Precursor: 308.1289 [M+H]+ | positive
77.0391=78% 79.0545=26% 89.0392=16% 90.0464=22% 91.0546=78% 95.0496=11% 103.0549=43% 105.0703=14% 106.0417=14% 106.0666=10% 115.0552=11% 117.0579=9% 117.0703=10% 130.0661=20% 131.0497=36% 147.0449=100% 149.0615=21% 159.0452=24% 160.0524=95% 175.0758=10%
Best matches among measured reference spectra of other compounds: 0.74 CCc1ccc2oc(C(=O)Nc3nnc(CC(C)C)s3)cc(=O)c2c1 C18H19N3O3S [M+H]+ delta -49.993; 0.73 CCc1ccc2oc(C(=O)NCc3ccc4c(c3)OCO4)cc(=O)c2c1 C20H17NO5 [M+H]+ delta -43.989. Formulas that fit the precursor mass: C13H23Cl2N3O (-0.6 ppm), C19H17NO3 (+2.5 ppm), C11H22ClN5OS (-5.7 ppm), C14H26ClNS2 (+6.9 ppm); 36 CHNOPSFCl formulas within 10 ppm. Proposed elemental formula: C19H17NO3. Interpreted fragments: 160.0524 C10H8O2+; 147.0449 C9H7O2+; 91.0546 C7H7+. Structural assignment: CCc1ccc2oc(C(=O)Nc3ccccc3C)cc(=O)c2c1. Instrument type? Bruker timsTOF Pro 2. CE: 60 eV. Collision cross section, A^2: 177.8.
